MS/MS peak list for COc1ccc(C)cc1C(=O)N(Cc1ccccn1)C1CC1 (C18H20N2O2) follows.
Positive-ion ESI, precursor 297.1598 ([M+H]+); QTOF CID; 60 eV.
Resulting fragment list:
strong (>30%): 149.0606 [C9H9O2+] 106.0420 [C7H6O+] 105.0345 [C7H5O+] 91.0554 [C7H7+]
medium (5-30%): 134.0371 [C8H6O2+] 78.0477 [C6H6+] 77.0398 [C6H5+]
weak (<5%): 119.0498 [C8H7O+] 93.0708 [C7H9+]
